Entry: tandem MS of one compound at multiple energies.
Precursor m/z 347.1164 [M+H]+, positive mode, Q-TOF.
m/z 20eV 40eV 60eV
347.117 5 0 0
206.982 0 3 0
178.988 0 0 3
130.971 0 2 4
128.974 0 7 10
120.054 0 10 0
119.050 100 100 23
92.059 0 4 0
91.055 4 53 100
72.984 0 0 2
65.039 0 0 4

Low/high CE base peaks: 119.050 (C8H7O+) / 91.055 (C7H7+).
1. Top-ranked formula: C18H19ClN2O3
2. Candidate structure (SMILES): Cc1ccccc1C(=O)NC1CCN(C(=O)c2ccc(Cl)o2)CC1
